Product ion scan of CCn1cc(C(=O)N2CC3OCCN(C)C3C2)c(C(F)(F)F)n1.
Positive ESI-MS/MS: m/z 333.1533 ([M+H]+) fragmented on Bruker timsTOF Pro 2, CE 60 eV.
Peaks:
{"peaks": [[87.005,102],[115.995,34],[143.006,144],[163.012,999,"C5H2F3N2O+"],[191.044,85,"C7H6F3N2O+"]]}
CCS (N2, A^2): 177.2
